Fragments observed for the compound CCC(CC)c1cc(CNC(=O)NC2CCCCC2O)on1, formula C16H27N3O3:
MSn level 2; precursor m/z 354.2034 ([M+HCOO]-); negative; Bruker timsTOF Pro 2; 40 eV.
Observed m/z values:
high, >30%: m/z 140.0710 [C7H10NO2-]
mid, 5-30%: m/z 70.0295 [C3H4NO-] 96.0093 [C4H2NO2-] 167.1177 [C9H15N2O-] 193.0982 [C10H13N2O2-] 308.1987 [C16H26N3O3-]
CCS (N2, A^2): 190.5
